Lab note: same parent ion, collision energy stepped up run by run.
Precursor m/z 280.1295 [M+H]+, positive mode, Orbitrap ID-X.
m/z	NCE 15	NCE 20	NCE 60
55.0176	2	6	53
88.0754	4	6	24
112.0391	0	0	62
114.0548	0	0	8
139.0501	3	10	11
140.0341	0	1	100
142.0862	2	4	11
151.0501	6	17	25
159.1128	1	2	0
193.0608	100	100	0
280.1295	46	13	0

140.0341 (C6H6NO3+) becomes the base peak at high energy, while 193.0608 (C9H9N2O3+) holds that role at low energy.
Formula: C13H17N3O4
Smiles: O=C(NCCC(=O)N1CCOCC1)c1ncccc1O
